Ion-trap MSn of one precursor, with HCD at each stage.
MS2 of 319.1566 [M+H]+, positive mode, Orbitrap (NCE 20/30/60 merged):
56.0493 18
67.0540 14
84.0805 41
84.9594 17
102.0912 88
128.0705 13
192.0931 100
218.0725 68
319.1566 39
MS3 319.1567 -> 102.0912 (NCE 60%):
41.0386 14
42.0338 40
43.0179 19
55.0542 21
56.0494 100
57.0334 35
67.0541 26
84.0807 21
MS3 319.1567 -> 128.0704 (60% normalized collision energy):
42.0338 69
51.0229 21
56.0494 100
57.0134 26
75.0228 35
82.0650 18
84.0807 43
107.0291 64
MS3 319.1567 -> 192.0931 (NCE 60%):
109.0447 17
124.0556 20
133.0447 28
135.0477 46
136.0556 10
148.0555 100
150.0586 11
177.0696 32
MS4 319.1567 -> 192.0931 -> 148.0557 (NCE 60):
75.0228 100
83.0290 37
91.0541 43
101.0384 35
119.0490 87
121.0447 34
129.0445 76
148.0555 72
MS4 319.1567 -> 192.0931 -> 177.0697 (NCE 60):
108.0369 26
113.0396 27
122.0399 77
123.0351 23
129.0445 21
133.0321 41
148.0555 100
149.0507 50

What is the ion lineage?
C16H20FN4O2+ -(C11H8FN3O)-> C5H12NO+
C16H20FN4O2+ -(C10H10FN3)-> C6H10NO2+
C16H20FN4O2+ -(C6H9NO2)-> C10H11FN3+ -(CH4N2)-> C9H7FN+
C16H20FN4O2+ -(C6H9NO2)-> C10H11FN3+ -(CH3)-> C9H8FN3+
Q: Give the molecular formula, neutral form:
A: C16H19FN4O2
Q: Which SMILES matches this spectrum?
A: Cn1nc(NC(=O)N2CCCC2CO)cc1-c1ccc(F)cc1
Q: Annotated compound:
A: N-[5-(4-fluorophenyl)-1-methyl-1H-pyrazol-3-yl]-2-(hydroxymethyl)pyrrolidine-1-carboxamide
